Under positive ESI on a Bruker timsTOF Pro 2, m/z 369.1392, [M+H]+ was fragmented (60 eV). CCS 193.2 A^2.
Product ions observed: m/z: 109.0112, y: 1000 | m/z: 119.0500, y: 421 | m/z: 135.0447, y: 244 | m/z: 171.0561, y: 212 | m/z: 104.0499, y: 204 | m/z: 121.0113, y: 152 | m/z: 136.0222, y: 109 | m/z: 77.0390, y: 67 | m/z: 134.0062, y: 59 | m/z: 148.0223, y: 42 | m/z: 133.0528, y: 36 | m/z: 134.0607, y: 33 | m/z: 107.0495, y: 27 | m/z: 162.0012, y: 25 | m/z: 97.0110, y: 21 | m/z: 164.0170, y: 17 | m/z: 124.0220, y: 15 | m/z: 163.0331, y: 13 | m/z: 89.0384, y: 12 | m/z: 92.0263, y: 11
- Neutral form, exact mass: 368.1307
- Precursor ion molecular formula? C19H21N4O2S+
- Assigned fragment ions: 171.0561 C10H7N2O+; 136.0222 C7H6NS+; 134.0062 C7H4NS+; 121.0113 C7H5S+; 109.0112 C6H5S+; 77.0390 C6H5+
- Suggest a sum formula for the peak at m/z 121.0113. C7H5S+
- Proposed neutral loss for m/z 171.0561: C9H14N2OS
- Anything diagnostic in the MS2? 77.0390 = phenyl
- Best-fit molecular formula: C19H20N4O2S
- Degree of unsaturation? 12
- Does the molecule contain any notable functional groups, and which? methoxy; tertiary amine; aniline nitrogen; nitrile; benzene ring; thiophene
- Elucidated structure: COc1ccc(-c2nc(C#N)c(NCC(c3cccs3)N(C)C)o2)cc1
